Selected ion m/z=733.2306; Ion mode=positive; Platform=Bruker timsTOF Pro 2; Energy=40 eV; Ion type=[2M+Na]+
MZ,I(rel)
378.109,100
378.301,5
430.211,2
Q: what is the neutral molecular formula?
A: C18H18ClN5O
